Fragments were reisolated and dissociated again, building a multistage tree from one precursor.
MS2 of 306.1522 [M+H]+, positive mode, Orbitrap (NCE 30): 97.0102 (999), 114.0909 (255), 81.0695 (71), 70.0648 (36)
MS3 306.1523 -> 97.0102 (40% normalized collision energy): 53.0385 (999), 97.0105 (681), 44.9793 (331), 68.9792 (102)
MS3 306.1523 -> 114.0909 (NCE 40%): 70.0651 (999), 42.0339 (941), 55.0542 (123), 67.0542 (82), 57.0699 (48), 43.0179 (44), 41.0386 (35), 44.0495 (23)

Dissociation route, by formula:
C17H24NO2S+ -(C12H19NO2)-> C5H5S+
C17H24NO2S+ -(C11H12OS)-> C6H12NO+
1. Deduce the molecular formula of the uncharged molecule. C17H23NO2S
2. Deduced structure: O=C(C1CC=CCC1)N(Cc1cccs1)C1CCOCC1
